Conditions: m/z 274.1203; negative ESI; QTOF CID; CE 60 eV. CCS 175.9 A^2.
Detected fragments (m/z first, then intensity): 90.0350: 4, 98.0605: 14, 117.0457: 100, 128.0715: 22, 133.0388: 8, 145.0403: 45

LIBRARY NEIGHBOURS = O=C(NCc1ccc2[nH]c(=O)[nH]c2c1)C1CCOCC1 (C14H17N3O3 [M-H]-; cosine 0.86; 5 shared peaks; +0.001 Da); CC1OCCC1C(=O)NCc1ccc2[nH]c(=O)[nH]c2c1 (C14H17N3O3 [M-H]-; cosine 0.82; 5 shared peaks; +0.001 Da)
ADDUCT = [M-H]-
NEUTRAL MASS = 275.1270
FORMULA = C14H17N3O3
FRAGMENTS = 145.0403 C8H5N2O-; 128.0715 C6H10NO2-; 117.0457 C7H5N2-
RDBE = 8
SMILES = O=C(NCc1ccc2[nH]c(=O)[nH]c2c1)C1CCCOC1
